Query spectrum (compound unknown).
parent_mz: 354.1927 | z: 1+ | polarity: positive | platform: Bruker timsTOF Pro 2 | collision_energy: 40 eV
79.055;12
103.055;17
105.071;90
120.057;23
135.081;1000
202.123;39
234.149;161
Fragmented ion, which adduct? [M+H]+. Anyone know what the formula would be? C19H23N5O2. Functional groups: methoxy; tertiary amine; benzene ring; pyrrolidine. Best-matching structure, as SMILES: COc1ccc(CCN2CC(OC)CC2c2nnc3cnccn23)cc1.
